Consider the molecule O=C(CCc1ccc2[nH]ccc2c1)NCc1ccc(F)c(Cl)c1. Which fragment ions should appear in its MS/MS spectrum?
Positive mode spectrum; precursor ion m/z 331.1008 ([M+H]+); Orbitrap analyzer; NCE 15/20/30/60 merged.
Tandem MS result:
> 30 % at m/z 130.0653 [C9H8N+], 143.0061 [C7H5ClF+], 172.0757 [C11H10NO+].
5–30 % at m/z 160.0323 [C7H8ClFN+], 314.0745 [C18H14ClFNO+], 331.1005 [C18H17ClFN2O+].
≤ 5 % at m/z 144.0810 [C10H10N+], 272.0644.
